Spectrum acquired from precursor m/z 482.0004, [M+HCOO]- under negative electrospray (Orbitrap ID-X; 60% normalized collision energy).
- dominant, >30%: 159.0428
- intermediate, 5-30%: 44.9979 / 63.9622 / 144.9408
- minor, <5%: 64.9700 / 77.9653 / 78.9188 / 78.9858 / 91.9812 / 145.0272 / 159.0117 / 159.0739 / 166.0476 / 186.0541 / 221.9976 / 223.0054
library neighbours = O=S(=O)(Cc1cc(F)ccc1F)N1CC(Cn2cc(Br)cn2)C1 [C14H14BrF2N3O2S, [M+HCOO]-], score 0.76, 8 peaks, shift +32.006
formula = C15H15BrF3N3O2S
groups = sulfonamide, benzene ring, pyrazole, trifluoromethyl, aryl bromide
smiles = C1C(Cn2cc(Br)cn2)CN1S(=O)(=O)Cc1ccc(C(F)(F)F)cc1
